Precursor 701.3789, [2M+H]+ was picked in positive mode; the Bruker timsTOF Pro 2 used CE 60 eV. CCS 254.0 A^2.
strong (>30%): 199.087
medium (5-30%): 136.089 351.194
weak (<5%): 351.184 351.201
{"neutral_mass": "350.1855", "formula": "C19H22N6O", "precursor_ion": "C38H45N12O2+", "fragments": "351.194 C19H23N6O+; 199.087 C12H11N2O+", "smiles": "c12nc(C)nn1CCCC2NC(=O)c1ccc(C)c(-c2cnn(C)c2)c1"}
